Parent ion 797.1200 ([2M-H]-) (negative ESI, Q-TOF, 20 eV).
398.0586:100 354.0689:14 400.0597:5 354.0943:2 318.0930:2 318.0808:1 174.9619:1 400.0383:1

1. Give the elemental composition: C16H18ClN3O5S
2. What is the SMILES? Cc1c(NS(=O)(=O)c2ccc(C(=O)O)c(Cl)c2)cnn1C1CCOCC1
3. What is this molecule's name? 2-chloro-4-{[5-methyl-1-(oxan-4-yl)-1H-pyrazol-4-yl]sulfamoyl}benzoic acid
